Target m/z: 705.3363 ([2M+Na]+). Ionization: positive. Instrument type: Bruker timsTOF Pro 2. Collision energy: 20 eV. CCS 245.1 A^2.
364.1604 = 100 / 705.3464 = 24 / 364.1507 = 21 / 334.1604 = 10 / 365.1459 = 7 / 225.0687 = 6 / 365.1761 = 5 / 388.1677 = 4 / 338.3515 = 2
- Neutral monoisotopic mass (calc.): 341.1739
- What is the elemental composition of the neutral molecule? C19H23N3O3
- Detected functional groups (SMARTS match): amide, benzene ring, piperidine, pyrazole
- Best-matching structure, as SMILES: CC(C(=O)N1CCCC(c2ccn[nH]2)C1)c1ccc2c(c1)OCCO2
- So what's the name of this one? 2-(2,3-dihydro-1,4-benzodioxin-6-yl)-1-[3-(1H-pyrazol-5-yl)piperidin-1-yl]propan-1-one
